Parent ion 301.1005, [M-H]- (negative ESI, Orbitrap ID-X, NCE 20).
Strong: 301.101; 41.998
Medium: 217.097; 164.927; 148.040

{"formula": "C16H18N2O2S", "smiles": "CCc1ccc(C(=O)NCCNC(=O)c2cccs2)cc1"}
